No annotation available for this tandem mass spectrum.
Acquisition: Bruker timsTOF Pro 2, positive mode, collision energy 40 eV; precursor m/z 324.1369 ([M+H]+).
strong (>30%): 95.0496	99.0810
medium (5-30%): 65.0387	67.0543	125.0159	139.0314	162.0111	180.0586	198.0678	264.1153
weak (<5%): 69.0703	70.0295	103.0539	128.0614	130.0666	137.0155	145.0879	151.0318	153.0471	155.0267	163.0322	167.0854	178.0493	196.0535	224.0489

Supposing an [M+H]+ ion, M works out to 324.1369 - 1.0073 = 323.1296 Da.
Considering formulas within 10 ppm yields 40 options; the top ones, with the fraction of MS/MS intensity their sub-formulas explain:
C17H22ClNO3 +2.5 ppm, 99%
C16H22NO4P +3.0 ppm, 100%
C13H15F2N7O -3.1 ppm, 98%
C15H18FN3O4 +4.6 ppm, 100%
Product-ion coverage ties C17H22ClNO3 with C16H22NO4P; formula assigned as C17H22ClNO3 (+2.5 ppm, RDBE 7).
Product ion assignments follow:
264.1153 C15H19ClNO+, loss of C2H4O2
198.0678 C10H13ClNO+, loss of C7H10O2
180.0586 C10H11ClN+, loss of C7H12O3
139.0314 C8H8Cl+, loss of C9H15NO3
125.0159 C7H6Cl+, loss of C10H17NO3; chlorobenzyl
99.0810 C6H11O+, loss of C11H12ClNO2
95.0496 C6H7O+, loss of C11H16ClNO2
67.0543 C5H7+, loss of C12H16ClNO3
65.0387 C5H5+, loss of C12H18ClNO3
Substructure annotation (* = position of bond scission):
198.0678 *N1CCOC(c2cccc(Cl)c2)C1
139.0314 *CC(*)c1cccc(Cl)c1
125.0159 *C(*)c1cccc(Cl)c1
99.0810 *C1(COC)CCC1
Output: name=2-(3-chlorophenyl)-4-[1-(methoxymethyl)cyclobutanecarbonyl]morpholine; formula=C17H22ClNO3; smiles=COCC1(C(=O)N2CCOC(c3cccc(Cl)c3)C2)CCC1
